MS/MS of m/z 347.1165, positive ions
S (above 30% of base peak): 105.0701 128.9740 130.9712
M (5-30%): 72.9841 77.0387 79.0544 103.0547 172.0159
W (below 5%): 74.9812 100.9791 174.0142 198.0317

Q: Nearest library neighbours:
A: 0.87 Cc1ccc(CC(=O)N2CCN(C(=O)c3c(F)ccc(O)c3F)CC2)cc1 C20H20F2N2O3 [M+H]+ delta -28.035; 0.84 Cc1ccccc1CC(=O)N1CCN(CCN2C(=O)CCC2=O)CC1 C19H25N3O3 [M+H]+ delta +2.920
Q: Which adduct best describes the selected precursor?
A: [M+H]+
Q: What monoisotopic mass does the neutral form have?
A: 346.1084
Q: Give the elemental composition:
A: C18H19ClN2O3
Q: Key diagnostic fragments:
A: 77.0387 = phenyl
Q: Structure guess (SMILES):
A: Cc1ccc(CC(=O)N2CCN(C(=O)c3ccc(Cl)o3)CC2)cc1
Q: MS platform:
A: Bruker timsTOF Pro 2
Q: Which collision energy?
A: 60 eV
Q: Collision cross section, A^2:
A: 186.5
